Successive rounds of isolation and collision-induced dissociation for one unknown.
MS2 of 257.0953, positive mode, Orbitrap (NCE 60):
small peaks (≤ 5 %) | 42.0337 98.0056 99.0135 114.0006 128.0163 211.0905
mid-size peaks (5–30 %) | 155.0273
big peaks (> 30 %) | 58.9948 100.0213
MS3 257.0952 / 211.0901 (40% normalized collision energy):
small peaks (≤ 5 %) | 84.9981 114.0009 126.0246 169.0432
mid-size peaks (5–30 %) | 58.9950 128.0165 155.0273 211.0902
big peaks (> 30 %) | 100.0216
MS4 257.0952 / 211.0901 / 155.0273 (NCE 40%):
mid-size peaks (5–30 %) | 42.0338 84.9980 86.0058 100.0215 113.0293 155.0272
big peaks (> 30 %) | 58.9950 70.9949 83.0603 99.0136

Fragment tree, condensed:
C11H17N2O3S+, minus CH2O2 gives C10H15N2OS+, minus C4H8 gives C6H7N2OS+
Which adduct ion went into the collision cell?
[M+H]+
Neutral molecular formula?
C11H16N2O3S
Report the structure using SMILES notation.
Cc1ncc(C(=O)NC(CC(C)C)C(=O)O)s1
